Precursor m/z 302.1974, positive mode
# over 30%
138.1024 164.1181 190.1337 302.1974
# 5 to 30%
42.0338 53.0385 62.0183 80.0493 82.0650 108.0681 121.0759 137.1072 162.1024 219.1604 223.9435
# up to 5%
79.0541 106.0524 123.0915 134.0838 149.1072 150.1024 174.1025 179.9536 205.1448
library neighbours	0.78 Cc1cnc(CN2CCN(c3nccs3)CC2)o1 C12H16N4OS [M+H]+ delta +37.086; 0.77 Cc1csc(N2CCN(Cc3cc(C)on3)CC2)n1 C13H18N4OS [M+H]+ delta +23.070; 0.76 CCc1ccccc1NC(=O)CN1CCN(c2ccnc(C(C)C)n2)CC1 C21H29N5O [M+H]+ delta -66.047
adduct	[M+H]+
formula	C16H23N5O
precursor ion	C16H24N5O+
fragments	190.1337 C11H16N3+, 164.1181 C9H14N3+, 138.1024 C7H12N3+
rdbe	8
groups	tertiary amine; piperazine; pyrimidine
smiles	Cc1nc(C)c(C)c(N2CCN(Cc3cc(C)on3)CC2)n1
name	2,4,5-trimethyl-6-{4-[(5-methyl-1,2-oxazol-3-yl)methyl]piperazin-1-yl}pyrimidine
instrument	Orbitrap ID-X, MSn scans merged into one pseudo-MS2
collision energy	stepped or merged NCE 20/30/40/60
